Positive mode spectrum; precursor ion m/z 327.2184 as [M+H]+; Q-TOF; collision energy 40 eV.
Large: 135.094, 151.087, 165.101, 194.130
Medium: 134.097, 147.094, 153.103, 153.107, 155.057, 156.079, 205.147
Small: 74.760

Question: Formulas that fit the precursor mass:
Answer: C19H26N4O (+1.4 ppm), C14H26F4N4 (+5.4 ppm), C14H32FN2O3P (-7.2 ppm), C12H31N4O4P (+8.7 ppm); 21 CHNOPSFCl formulas within 10 ppm
Question: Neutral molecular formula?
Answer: C19H26N4O
Question: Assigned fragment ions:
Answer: 194.130 C10H16N3O+; 165.101 C9H13N2O+; 151.087 C8H11N2O+; 135.094 C8H11N2+; 134.097 C9H12N+
Question: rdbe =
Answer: 9
Question: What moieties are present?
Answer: secondary amine; pyridine; imidazole
Question: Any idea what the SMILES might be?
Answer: Cn1ccnc1C1OCCC1CNCC1(c2ccccn2)CCC1
